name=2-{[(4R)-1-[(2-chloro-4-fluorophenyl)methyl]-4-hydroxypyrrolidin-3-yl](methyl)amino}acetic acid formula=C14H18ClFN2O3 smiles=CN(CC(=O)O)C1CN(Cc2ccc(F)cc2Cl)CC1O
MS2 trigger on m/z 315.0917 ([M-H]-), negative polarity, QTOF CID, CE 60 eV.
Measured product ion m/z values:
big peaks: 88.040 [C3H6NO2-]
mid-size peaks: 120.025 [C7H3FN-]; 134.041 [C8H5FN-]; 144.047
CCS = 188.4
